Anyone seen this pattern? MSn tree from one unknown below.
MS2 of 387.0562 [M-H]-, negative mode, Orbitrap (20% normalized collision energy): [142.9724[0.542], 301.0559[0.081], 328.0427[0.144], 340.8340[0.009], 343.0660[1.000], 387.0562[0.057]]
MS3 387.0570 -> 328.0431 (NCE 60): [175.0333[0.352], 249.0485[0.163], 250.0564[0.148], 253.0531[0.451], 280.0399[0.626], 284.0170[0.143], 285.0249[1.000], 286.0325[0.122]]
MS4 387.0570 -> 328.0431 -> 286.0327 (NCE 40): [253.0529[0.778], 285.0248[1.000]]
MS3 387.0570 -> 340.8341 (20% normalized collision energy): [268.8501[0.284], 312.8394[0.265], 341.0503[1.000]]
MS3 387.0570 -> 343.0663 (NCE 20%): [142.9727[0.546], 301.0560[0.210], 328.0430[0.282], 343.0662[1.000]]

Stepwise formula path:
C19H16ClN2O3S- -(C2H3O2)-> C17H13ClN2OS- -(C2H2O)-> C15H11ClN2S-
C19H16ClN2O3S- -(CO2)-> C18H16ClN2OS-
1. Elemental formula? C19H17ClN2O3S
2. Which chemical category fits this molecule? Organoheterocyclic compounds > Indoles and derivatives > Indolyl carboxylic acids and derivatives
3. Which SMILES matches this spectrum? c1(Sc2ccc(Cl)cc2)c(C)n(CC(=O)O)c2cccc(NC(C)=O)c12
